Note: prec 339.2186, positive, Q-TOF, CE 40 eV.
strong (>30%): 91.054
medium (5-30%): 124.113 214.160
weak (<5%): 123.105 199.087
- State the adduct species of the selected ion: [M+H]+
- Monoisotopic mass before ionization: 338.2107
- Which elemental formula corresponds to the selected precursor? C20H27N4O+
- Note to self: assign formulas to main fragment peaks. 214.160 C15H20N+; 199.087 C12H11N2O+; 124.113 C8H14N+; 123.105 C8H13N+; 91.054 C7H7+
- Fragment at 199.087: C12H11N2O+
- Neutral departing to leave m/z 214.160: C5H7N3O
- Anything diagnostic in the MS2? 91.054 = benzyl/tropylium
- what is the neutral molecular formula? C20H26N4O
- Sum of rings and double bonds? 10
- Which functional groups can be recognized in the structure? amide, tertiary amine, benzene ring, piperidine
- Proposed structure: c1cccc(CN2CCC(CC)(CNC(=O)c3ccnnc3)CC2)c1
